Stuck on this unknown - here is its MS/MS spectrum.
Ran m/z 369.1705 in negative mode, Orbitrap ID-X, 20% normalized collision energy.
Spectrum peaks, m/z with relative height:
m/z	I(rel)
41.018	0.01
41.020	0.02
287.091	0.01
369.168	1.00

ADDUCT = [M-H]-
NEUTRAL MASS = 370.1780
PRECURSOR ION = C22H25O5-
FORMULA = C22H26O5
RDBE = 10
CLASS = Organoheterocyclic compounds / Naphthofurans
GROUPS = ketone; phenol; methoxy; benzene ring; prenyl
SMILES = COC1=C(C)C(=O)c2c(cc(O)c3c2OC(C)C3(C)CCC=C(C)C)C1=O
NAME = Furaquinocin C
